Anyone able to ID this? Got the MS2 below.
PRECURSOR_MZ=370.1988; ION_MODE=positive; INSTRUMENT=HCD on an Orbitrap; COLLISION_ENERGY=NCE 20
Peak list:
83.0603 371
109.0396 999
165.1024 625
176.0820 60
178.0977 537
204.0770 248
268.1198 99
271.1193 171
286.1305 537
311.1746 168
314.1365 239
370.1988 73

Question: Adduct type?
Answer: [M+H]+
Question: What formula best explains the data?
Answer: C18H23N7O2
Question: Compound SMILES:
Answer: COc1ccc(NC(=O)c2cnn(C(C)(C)C)c2C)cc1-n1nnnc1C
